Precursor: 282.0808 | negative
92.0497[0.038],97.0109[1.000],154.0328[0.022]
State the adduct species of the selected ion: [M-H]-. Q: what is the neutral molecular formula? C13H17NO4S. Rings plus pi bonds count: 6. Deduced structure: Cc1ccc(C(=O)N(CC(=O)O)C2CCOCC2)s1. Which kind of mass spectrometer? Bruker timsTOF Pro 2. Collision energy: 40 eV. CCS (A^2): 181.1.
